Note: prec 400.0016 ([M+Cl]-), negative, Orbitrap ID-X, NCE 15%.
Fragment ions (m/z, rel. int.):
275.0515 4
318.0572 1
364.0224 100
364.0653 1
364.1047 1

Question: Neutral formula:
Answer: C14H12Cl2F3N3O
Question: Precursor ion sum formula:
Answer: C14H12Cl3F3N3O-
Question: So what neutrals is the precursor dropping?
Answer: ClH (hydrogen chloride) to 364.0224
Question: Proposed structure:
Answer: Cc1cccc(NC(=O)Cn2nc(C(F)(F)F)c(Cl)c2C)c1Cl
